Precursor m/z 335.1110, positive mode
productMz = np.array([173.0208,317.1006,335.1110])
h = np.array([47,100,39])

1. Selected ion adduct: [M+H]+
2. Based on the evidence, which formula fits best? C16H13F3N4O
3. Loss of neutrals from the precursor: H2O (water) to 317.1006
4. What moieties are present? amide, benzene ring, pyridine, trifluoromethyl
5. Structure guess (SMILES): CCc1nc2c(NC(=O)c3ccc(C(F)(F)F)cc3)cccn2n1
6. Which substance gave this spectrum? N-{2-ETHYL-[1,2,4]TRIAZOLO[1,5-A]PYRIDIN-8-YL}-4-(TRIFLUOROMETHYL)BENZAMIDE
7. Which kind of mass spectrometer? Orbitrap ID-X
8. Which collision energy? NCE 30%
